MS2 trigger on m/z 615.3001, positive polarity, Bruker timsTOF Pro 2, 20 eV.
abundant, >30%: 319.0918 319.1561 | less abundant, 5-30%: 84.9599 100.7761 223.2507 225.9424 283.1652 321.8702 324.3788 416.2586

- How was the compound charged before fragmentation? [2M+Na]+
- Candidate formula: C15H24N2O2S
- Functional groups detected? alcohol; urea; thiophene
- Structure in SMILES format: CC(CNC(=O)NC1CCC(O)CC1)Cc1cccs1
- Chemical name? 1-(4-hydroxycyclohexyl)-3-[2-methyl-3-(thiophen-2-yl)propyl]urea
